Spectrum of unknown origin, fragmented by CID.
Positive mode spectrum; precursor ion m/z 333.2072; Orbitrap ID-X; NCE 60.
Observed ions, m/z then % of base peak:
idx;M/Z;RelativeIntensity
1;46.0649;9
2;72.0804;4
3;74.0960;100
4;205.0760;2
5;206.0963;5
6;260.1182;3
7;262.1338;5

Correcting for [M+H]+, the parent compound comes out at 333.2072 - 1.0073 = 332.1999 Da.
5 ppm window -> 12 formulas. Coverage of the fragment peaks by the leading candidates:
C13H25F5N4 0.0 ppm, 97%
C21H24N4 -0.5 ppm, 97%
C11H22F2N10 +0.7 ppm, 97%
C13H28N6O2S +1.4 ppm, 89%
C8H23F3N10O -2.8 ppm, 85%
Result: C21H24N4 (-0.5 ppm, RDBE 12). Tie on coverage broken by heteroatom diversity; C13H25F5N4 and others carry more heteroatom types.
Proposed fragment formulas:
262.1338 C17H16N3+, loss of C4H9N
206.0963 C15H12N+, loss of C6H13N3
74.0960 C4H12N+, loss of C17H13N3
72.0804 C4H10N+, loss of C17H15N3
46.0649 C2H8N+, loss of C19H17N3
These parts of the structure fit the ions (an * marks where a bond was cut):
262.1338 *C=Nc1nc2c(c(-c3ccccc3)c1C#N)CCCC2
206.0963 *c1nc2c(c(-c3ccccc3)c1*)CCCC2
74.0960 *N(CC)CC
72.0804 *N(CC)CC
Assigned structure CCN(C=Nc1nc2c(c(-c3ccccc3)c1C#N)CCCC2)CC; molecular formula C21H24N4.
